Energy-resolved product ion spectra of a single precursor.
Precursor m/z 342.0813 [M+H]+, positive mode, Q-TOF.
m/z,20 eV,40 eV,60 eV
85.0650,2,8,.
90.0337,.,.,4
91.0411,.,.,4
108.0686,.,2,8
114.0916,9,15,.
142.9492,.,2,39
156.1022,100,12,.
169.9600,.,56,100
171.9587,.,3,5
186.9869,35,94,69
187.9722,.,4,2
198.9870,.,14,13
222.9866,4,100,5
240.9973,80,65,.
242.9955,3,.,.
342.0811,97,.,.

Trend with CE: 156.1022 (C8H14NO2+) dominant early, 169.9600 (C6H5BrN+) dominant late.
Fragments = 240.9973 C9H10BrN2O+; 222.9866 C9H8BrN2+; 198.9870 C7H8BrN2+; 186.9869 C6H8BrN2+; 169.9600 C6H5BrN+; 156.1022 C8H14NO2+; 114.0916 C6H12NO+
Formula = C14H20BrN3O2
Smiles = Cc1nc(NC(=O)CCNC(=O)C(C)(C)C)ccc1Br
